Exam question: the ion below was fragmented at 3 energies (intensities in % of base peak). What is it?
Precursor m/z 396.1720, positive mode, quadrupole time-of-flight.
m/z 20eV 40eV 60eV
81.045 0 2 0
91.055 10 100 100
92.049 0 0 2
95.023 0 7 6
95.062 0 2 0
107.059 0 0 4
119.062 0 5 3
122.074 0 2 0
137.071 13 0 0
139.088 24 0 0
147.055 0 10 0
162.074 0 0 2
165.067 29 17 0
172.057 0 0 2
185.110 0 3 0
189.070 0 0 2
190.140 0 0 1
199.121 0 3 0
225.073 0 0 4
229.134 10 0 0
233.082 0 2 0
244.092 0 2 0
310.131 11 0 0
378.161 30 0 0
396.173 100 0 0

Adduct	[M+H]+
Fragments	378.161 C22H21FN3O2+, 137.071 C7H9N2O+
Formula	C22H22FN3O3
Smiles	c1c(NC(=O)C2CCOC2c2ccnn2Cc2ccccc2)ccc(OC)c1F
